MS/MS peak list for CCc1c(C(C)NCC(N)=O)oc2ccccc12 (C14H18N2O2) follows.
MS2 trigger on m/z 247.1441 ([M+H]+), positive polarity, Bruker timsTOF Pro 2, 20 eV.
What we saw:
**abundant** 190.1123 [C11H14N2O+],191.1193 [C11H15N2O+],204.1027 [C12H14NO2+],247.1446 [C14H19N2O2+]
**less abundant** 121.0538,124.0763,136.0770,150.0920,163.0885,193.1354
**low abundance** 120.0463,175.1004 [C11H13NO+]
Collision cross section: 155.6
